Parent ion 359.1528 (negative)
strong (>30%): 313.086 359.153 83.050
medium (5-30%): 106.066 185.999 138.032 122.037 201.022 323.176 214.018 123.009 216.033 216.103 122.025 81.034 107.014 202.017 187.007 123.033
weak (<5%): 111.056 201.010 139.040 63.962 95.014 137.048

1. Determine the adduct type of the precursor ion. [M+Cl]-
2. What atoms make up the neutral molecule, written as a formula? C20H24N2O2
3. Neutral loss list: ClH (hydrogen chloride) to 323.176
4. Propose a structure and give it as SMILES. Cc1cccc(NC(=O)CCCCC(=O)Nc2cccc(C)c2)c1
5. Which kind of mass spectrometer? Orbitrap ID-X, MSn scans merged into one pseudo-MS2
6. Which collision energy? NCE 15/20/40/60 merged
